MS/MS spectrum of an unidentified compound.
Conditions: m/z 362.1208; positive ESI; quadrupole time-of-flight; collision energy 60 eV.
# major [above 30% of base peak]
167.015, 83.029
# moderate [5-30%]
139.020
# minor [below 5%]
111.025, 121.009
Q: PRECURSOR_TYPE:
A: [M+H]+
Q: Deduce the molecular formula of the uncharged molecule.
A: C19H17F2NO4
Q: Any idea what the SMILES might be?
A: O=C(O)c1ccc(C(=O)N2CCC(Oc3ccc(F)cc3)CC2)c(F)c1
Q: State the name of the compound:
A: 3-fluoro-4-[4-(4-fluorophenoxy)piperidine-1-carbonyl]benzoic acid
